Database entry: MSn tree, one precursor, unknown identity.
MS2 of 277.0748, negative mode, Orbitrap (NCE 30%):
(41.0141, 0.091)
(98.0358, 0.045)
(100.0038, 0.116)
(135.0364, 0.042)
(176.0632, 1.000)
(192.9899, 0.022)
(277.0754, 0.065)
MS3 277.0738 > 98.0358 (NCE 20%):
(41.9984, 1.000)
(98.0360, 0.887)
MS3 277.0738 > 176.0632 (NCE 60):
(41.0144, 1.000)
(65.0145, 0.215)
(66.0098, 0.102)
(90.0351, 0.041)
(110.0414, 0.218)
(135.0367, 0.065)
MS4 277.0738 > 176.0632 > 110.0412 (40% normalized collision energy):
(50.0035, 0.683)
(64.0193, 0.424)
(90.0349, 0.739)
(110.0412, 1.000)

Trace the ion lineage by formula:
C12H10FN4O3- -(C3H3NO3)-> C9H7FN3-
By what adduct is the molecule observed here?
[M-H]-
Determine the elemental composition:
C12H11FN4O3
Q: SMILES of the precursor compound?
Cc1nc(C(=O)NCC(=O)O)nn1-c1ccc(F)cc1
